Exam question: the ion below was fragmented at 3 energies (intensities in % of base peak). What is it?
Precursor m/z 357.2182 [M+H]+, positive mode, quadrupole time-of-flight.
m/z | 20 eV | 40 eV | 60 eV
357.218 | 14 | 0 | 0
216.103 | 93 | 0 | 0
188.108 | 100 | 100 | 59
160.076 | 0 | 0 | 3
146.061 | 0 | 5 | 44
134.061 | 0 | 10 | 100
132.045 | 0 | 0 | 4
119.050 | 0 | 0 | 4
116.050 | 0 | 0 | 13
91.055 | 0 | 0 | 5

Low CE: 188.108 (C12H14NO+) most intense. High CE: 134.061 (C8H8NO+) most intense.
fragments: 216.103 C13H14NO2+, 188.108 C12H14NO+, 146.061 C9H8NO+, 134.061 C8H8NO+, 116.050 C8H6N+
formula: C21H28N2O3
name: 2-[(2S)-1-{4-hydroxy-1-azaspiro[4.4]nonan-1-yl}-3-methyl-1-oxobutan-2-yl]-2,3-dihydro-1H-isoindol-1-one
smiles: c12ccccc1CN(C(C(=O)N1CCC(O)C13CCCC3)C(C)C)C2=O
